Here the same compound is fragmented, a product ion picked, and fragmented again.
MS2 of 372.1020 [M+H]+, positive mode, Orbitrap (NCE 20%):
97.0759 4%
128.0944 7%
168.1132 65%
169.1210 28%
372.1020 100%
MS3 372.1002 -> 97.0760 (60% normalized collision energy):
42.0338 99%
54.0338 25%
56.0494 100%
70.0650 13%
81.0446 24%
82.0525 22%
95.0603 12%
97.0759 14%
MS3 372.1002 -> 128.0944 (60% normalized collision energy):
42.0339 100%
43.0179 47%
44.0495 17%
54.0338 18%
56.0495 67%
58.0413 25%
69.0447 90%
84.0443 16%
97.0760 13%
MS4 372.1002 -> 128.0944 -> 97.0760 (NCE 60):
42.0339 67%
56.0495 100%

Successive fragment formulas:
C15H19FN3O5S+ -(C10H10FNO5S)-> C5H9N2+
FORMULA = C15H18FN3O5S
SMILES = Cc1c(NS(=O)(=O)c2ccc(C(=O)O)c(F)c2)c(C)nn1CCOC
